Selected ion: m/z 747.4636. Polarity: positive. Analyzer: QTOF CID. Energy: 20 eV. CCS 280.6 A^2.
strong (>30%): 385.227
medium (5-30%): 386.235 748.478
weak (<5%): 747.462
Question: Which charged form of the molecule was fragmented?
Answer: [2M+Na]+
Question: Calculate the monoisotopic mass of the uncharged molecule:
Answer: 362.2370
Question: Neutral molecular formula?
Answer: C21H31FN2O2
